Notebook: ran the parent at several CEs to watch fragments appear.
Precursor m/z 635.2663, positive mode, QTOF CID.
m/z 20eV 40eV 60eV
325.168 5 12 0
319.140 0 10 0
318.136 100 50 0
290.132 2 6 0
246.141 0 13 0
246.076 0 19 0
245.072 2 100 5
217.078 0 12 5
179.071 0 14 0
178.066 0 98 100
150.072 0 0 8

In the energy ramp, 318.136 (C15H17FN5O2+) starts as the base peak and 178.066 (C10H9FNO+) ends as it.
adduct	[2M+H]+
fragments	318.136 C15H17FN5O2+; 178.066 C10H9FNO+
formula	C15H16FN5O2
smiles	CN(C)C(=O)c1cn(C2CCN(c3ccccc3F)C2=O)nn1
